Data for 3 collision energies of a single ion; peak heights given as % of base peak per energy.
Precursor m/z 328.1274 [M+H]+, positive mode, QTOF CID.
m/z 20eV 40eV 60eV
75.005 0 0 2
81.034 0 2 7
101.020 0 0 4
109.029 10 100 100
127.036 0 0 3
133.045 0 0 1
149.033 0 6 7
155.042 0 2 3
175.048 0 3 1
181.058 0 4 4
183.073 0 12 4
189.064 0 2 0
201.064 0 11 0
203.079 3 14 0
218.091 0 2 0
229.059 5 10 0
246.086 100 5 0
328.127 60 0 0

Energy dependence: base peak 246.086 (C10H11F3N3O+) at low CE -> 109.029 (C6H5O2+) at high CE.
MS2 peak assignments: 246.086 C10H11F3N3O+; 229.059 C10H8F3N2O+; 203.079 C9H10F3N2+; 201.064 C9H8F3N2+; 183.073 C9H9F2N2+; 109.029 C6H5O2+
Elemental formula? C15H16F3N3O2
Elucidated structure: C1C(c2cc(C(F)(F)F)[nH]n2)CCCN1C(=O)c1occc1C
